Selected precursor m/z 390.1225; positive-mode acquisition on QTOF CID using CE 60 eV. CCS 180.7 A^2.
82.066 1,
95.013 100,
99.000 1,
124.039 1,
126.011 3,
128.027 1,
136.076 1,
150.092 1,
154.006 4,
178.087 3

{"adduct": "[M+H]+", "neutral_mass": "389.1142", "candidate_formulas": "C19H20ClN3O4 (+2.5 ppm), C14H25F2NO5S2 (+2.6 ppm), C23H14F3N3 (+3.2 ppm), C12H17ClFN9O3 (+6.5 ppm), C20H23NO3S2 (+8.4 ppm); 133 CHNOPSFCl formulas within 10 ppm", "formula": "C19H20ClN3O4", "name": "N-[4-chloro-3-(methylcarbamoyl)phenyl]-1-(furan-3-carbonyl)piperidine-4-carboxamide", "smiles": "c1cc(Cl)c(C(=O)NC)cc1NC(=O)C1CCN(C(=O)c2ccoc2)CC1"}
